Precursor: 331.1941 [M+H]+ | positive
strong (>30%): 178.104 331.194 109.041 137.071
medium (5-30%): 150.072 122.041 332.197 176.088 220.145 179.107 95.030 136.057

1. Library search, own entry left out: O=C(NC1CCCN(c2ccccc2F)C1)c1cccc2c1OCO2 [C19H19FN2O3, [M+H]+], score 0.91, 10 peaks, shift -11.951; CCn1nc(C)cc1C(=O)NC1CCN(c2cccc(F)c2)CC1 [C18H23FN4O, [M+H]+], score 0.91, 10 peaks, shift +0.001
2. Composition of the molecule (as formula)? C18H23FN4O
3. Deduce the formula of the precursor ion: C18H24FN4O+
4. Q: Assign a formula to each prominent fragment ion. 220.145 C12H18N3O+; 178.104 C11H13FN+; 176.088 C11H11FN+; 150.072 C9H9FN+; 137.071 C7H9N2O+; 122.041 C7H5FN+; 109.041 C5H5N2O+; 95.030 C6H4F+
5. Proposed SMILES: CCn1nc(C)cc1C(=O)NC1CCCN(c2cccc(F)c2)C1
6. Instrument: Bruker timsTOF Pro 2
7. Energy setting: stepped 20/40/60 eV
8. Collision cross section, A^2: 190.3
